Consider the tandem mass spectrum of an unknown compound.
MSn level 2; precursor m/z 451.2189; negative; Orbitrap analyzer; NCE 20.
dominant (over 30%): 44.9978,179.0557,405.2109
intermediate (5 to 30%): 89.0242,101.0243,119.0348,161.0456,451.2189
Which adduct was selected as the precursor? [M+HCOO]-
What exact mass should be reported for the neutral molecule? 406.2203
Annotate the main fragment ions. 405.2109 C19H33O9-, 179.0557 C6H11O6-, 161.0456 C6H9O5-, 119.0348 C4H7O4-, 101.0243 C4H5O3-, 89.0242 C3H5O3-, 44.9978 CHO2-
m/z 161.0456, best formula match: C6H9O5-
Neutral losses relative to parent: CH2O2 (formic acid from the adduct) to 405.2109
What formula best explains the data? C19H34O9
What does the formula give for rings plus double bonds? 3
Predicted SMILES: CC(O)C=CC1(O)C(C)C(OC2OC(CO)C(O)C(O)C2O)C(O)CC1(C)C
